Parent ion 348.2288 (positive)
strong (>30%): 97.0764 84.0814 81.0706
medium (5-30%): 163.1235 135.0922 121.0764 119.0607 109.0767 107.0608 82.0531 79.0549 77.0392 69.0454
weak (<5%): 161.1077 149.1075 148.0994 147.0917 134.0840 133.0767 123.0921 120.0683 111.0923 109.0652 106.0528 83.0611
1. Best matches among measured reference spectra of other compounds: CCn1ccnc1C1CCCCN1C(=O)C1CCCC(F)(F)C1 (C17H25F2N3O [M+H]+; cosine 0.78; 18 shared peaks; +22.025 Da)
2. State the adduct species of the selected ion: [M+H]+
3. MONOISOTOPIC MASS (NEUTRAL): 347.2209
4. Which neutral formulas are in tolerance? C12H29N9OS (-0.2 ppm), C19H29N3O3 (+1.8 ppm), C14H30ClN7O (+4.3 ppm), C12H26FN9O2 (+6.3 ppm); 20 CHNOPSFCl formulas within 10 ppm
5. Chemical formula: C19H29N3O3
6. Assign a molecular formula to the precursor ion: C19H30N3O3+
7. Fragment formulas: 97.0764 C5H9N2+; 84.0814 C5H10N+; 81.0706 C6H9+
8. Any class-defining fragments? 84.0814 = tetrahydropyridinium (piperidine type)
9. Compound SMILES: CCn1ccnc1C1CCCCN1C(=O)C1CCC(C(=O)OC)CC1
10. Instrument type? Bruker timsTOF Pro 2
11. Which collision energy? 60 eV
12. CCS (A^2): 189.8
